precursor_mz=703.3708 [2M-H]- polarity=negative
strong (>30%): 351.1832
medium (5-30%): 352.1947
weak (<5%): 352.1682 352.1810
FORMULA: C20H24N4O2
INSTRUMENT: Bruker timsTOF Pro 2
COLLISION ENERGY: 20 eV
CCS: 271.1
